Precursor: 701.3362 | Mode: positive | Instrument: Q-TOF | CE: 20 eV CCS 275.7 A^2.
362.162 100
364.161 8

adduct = [2M+Na]+
formula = C15H25N5O2S
